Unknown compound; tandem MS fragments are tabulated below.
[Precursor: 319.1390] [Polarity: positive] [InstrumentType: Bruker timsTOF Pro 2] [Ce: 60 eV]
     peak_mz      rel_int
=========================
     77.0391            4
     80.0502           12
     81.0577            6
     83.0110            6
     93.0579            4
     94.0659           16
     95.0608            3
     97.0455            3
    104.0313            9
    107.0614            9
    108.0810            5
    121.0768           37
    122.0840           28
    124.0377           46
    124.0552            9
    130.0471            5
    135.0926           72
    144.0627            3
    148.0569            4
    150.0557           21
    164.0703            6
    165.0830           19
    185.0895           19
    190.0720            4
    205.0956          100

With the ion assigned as [M+H]+, the free molecule has mass 319.1390 - 1.0073 = 318.1317.
Got 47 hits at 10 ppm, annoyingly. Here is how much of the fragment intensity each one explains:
C14H21F2N2O2P +2.7 ppm, 100%
C13H17F3N4O2 +4.3 ppm, 100%
C11H14N10O2 +5.0 ppm, 97%
Fragment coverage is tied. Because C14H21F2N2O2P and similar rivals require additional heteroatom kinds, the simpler C13H17F3N4O2 is chosen (+4.3 ppm; RDBE 6).
My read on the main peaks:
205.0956 C9H12F3N2+, loss of C4H6N2O2
190.0720 C8H9F3N2+, loss of C5H9N2O2
122.0840 C7H10N2+, loss of C6H8F3N2O2
108.0810 C7H10N+, loss of C6H8F3N3O2
95.0608 C5H7N2+, loss of C8H11F3N2O2
83.0110 C2H2F3+, loss of C11H16N4O2
Candidate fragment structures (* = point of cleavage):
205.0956 *C(C)c1c(C)nn(CC(F)(F)F)c1C
122.0840 *C(C)c1c(C)nn(*)c1C
95.0608 *c1c(C)nn(*)c1C
83.0110 *CC(F)(F)F
Spectrum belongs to 5-{1-[3,5-dimethyl-1-(2,2,2-trifluoroethyl)-1H-pyrazol-4-yl]ethyl}-3-(methoxymethyl)-1,2,4-oxadiazole (C13H17F3N4O2); structure given as COCc1noc(C(C)c2c(C)nn(CC(F)(F)F)c2C)n1.
